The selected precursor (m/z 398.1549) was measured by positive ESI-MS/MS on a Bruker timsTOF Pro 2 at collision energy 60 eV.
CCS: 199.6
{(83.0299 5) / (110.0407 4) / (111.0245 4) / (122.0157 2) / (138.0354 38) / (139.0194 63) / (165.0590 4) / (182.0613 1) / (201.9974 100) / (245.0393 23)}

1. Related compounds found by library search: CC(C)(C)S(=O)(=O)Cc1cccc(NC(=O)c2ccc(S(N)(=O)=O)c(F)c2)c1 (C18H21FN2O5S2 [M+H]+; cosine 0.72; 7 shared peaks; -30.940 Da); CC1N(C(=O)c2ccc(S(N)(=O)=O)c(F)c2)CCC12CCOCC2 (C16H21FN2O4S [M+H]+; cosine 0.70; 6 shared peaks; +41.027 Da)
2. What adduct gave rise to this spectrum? [M+H]+
3. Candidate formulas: C18H24FN3O4S (+1.2 ppm), C17H23N3O8 (-2.2 ppm), C11H27ClF2N5O4P (+4.8 ppm), C15H25ClF5NO3 (+8.3 ppm), C21H20FN3O4 (+9.7 ppm); 118 CHNOPSFCl formulas within 10 ppm
4. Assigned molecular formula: C18H24FN3O4S
5. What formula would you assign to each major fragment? 245.0393 C9H10FN2O3S+, 201.9974 C7H5FNO3S+, 138.0354 C7H5FNO+, 110.0407 C6H5FN+
6. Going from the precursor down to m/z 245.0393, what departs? C9H15NO
7. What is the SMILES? NS(=O)(=O)c1ccc(C(=O)N2CCNC(=O)C2CC2CCCCC2)c(F)c1
